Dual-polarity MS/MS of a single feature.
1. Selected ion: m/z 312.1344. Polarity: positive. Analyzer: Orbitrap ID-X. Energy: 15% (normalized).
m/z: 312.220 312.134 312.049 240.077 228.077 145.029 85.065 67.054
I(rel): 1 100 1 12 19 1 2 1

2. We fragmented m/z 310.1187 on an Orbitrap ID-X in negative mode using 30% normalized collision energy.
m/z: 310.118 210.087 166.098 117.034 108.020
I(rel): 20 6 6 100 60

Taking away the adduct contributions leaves 311.1271 from 312.1344 as [M+H]+, 311.1260 from 310.1187 as [M-H]-.
{"formula": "C17H17N3O3", "fragments": "from the [M+H]+ precursor, 240.077 C13H10N3O2+; 228.077 C12H10N3O2+", "smiles": "c1c(NC(=O)c2cc3ccccc3o2)cnn1C1CCOCC1"}
